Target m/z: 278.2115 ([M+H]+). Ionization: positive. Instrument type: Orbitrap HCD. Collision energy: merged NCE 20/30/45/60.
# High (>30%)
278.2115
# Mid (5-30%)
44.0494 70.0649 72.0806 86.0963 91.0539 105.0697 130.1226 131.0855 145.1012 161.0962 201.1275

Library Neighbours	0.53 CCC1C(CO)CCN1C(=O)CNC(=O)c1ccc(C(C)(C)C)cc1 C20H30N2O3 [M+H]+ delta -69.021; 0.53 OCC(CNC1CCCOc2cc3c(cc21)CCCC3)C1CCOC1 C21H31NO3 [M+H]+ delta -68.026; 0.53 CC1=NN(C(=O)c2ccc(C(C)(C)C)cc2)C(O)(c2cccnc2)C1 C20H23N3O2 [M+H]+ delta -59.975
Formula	C17H27NO2
Fragments	201.1275 C14H17O+, 161.0962 C11H13O+, 130.1226 C7H16NO+, 105.0697 C8H9+, 72.0806 C4H10N+
Diagnostic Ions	91.0539 = benzyl/tropylium
Class	Benzenoids > Indanes
Smiles	Cc1ccc(OCC(O)C(C)NC(C)C)c2c1CCC2
Name	Zenidolol
